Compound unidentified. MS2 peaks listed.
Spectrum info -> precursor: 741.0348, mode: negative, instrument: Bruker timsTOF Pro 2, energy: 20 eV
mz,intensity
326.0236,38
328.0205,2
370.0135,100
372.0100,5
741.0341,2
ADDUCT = [2M-H]-
NEUTRAL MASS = 371.0206
PRECURSOR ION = C26H25Cl2F6N2O8S2-
FRAGMENTS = 326.0236 C12H12ClF3NO2S-
FORMULA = C13H13ClF3NO4S
RDBE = 6
GROUPS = carboxylic acid, sulfonamide, benzene ring, pyrrolidine, trifluoromethyl, aryl chloride
NAME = 1-(5-chloro-2-methylbenzenesulfonyl)-3-(trifluoromethyl)pyrrolidine-3-carboxylic acid
SMILES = Cc1ccc(Cl)cc1S(=O)(=O)N1CCC(C(=O)O)(C(F)(F)F)C1
